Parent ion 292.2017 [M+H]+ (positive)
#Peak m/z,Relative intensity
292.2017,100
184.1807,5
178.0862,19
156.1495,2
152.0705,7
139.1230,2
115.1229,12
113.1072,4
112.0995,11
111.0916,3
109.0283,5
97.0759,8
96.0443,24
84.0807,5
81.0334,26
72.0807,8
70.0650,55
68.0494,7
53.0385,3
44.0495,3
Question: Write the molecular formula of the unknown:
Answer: C16H25N3O2
Question: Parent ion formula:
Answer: C16H26N3O2+
Question: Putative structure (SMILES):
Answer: C(C)N1CCN(C2CCN(C(=O)Cc3ccco3)C2)CC1
Question: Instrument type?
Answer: Orbitrap ID-X, MSn scans merged into one pseudo-MS2
Question: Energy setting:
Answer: merged NCE 20/40/45/60
